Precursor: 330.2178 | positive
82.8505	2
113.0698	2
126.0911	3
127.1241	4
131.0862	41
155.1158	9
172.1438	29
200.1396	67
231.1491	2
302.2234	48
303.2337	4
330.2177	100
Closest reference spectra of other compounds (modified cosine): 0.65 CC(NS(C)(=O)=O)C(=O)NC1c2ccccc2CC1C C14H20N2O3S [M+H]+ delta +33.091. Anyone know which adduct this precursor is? [M+H]+. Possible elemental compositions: C10H29FN7O2P (+0.3 ppm), C19H27N3O2 (+0.6 ppm), C14H30F3N3S (-2.2 ppm), C17H26F3N3 (+8.0 ppm); 19 CHNOPSFCl formulas within 10 ppm. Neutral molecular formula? C19H27N3O2. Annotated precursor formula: C19H28N3O2+. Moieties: amide; lactam; tertiary amine; benzene ring; piperazine. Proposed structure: c1ccc2c(c1)CCCC2NC(=O)CN1CCN(C)C(=O)C1(C)C. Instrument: Bruker timsTOF Pro 2. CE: 20 eV. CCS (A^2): 242.1.
